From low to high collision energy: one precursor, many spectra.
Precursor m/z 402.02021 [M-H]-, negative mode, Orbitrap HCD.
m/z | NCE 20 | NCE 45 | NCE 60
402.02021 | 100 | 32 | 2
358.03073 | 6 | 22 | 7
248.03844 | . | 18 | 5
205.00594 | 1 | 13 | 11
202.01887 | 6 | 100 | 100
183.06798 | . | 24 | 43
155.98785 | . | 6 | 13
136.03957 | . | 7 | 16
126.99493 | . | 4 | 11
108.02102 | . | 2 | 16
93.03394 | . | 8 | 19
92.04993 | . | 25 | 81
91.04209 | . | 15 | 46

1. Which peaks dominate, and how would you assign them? 358.03073 C18H13ClNO3S-, 248.03844 C12H10NO3S-, 136.03957 C7H6NO2-, 126.99493 C6H4ClO-, 93.03394 C6H5O-, 92.04993 C6H6N-, 91.04209 C6H5N-
2. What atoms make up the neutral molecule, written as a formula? C19H14ClNO5S
3. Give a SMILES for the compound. O=C(O)c1cccc(NS(=O)(=O)c2ccc(Oc3ccccc3Cl)cc2)c1
